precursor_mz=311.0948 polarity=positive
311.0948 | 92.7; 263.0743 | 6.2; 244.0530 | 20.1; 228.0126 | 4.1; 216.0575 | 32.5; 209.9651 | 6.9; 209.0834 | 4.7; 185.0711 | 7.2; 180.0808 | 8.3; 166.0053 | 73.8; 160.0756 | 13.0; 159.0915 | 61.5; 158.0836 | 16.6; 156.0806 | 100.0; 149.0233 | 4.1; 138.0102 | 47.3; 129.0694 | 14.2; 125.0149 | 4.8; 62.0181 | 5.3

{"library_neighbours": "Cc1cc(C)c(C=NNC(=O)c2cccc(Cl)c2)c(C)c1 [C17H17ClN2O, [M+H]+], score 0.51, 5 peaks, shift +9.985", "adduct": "[M+H]+", "formula": "C18H15ClN2O", "smiles": "O=C(Nc1ccccc1Cl)C(c1ccccc1)n1cccc1", "instrument": "Orbitrap ID-X", "collision_energy": "NCE 20/30/45/60 merged"}
